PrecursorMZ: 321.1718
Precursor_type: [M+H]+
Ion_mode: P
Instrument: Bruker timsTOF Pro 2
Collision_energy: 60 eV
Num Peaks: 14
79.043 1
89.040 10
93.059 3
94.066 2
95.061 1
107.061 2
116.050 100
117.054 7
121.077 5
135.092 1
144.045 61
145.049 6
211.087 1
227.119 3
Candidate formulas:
C11H22ClFN8 (+1.6 ppm), C19H20N4O (+2.5 ppm), C13H22F2N4O3 (-4.6 ppm), C8H22F2N6O5 (+8.0 ppm); 30 CHNOPSFCl formulas within 10 ppm
Proposed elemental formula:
C19H20N4O
Main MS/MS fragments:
144.045 C9H6NO+; 121.077 C7H9N2+; 116.050 C8H6N+
Which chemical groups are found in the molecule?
amide; benzene ring; pyridine; indole; piperazine
Resolved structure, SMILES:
CC1CN(C(=O)c2ccc3[nH]ccc3c2)CCN1c1ccncc1
